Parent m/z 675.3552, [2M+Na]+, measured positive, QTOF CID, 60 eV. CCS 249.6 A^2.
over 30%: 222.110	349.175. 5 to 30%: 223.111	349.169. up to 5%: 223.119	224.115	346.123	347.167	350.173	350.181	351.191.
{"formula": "C16H26N2O5", "fragments": "222.110 C10H17NNaO3+", "name": "2-[4-(1-butanoylpiperidine-3-carbonyl)morpholin-3-yl]acetic acid", "smiles": "CCCC(=O)N1CCCC(C(=O)N2CCOCC2CC(=O)O)C1"}
